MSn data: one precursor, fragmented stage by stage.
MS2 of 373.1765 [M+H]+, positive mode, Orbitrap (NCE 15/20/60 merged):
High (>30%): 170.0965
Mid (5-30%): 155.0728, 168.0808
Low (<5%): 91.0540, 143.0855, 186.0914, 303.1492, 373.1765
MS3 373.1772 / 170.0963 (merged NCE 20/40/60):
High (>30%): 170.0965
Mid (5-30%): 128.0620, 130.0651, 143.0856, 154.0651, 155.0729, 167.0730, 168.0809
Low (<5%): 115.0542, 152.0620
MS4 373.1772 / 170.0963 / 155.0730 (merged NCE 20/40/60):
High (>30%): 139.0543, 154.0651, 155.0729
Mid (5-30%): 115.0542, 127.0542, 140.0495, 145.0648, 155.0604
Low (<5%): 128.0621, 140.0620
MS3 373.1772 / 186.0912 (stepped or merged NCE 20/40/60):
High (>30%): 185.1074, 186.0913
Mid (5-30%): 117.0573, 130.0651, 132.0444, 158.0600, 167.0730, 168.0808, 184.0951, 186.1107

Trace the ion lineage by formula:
C21H21N6O+, minus C9H9N5O gives C12H12N+, minus CH3 gives C11H9N+
C21H21N6O+, minus C9H9N5 gives C12H12NO+
formula	C21H20N6O
smiles	O=C(NC1CCCc2c1[nH]c1ccccc21)C(c1ccccc1)n1cnnn1
